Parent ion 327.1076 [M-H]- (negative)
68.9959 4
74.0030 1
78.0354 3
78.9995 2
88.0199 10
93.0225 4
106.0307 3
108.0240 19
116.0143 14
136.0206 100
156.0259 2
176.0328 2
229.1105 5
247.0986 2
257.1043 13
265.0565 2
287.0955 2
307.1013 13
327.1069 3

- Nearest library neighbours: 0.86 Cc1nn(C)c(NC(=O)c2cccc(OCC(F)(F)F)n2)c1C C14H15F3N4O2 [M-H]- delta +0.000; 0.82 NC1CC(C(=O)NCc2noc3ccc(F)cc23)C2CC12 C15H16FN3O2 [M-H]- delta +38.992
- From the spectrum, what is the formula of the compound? C14H15F3N4O2
- Determine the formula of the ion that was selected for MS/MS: C14H14F3N4O2-
- Fragment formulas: 307.1013 C14H13F2N4O2-, 257.1043 C13H13N4O2-, 136.0206 C7H3FNO-, 116.0143 C7H2NO-, 68.9959 CF3-
- Precursor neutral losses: FH (hydrogen fluoride) to 307.1013
- How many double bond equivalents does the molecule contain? 8
- Which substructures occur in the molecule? amide, pyridine, pyrazole, trifluoromethyl
- Structure, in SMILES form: CCCn1nccc1NC(=O)c1cccc(OCC(F)(F)F)n1
- Instrument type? Bruker timsTOF Pro 2
- Energy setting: 40 eV
- Collision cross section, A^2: 174.3
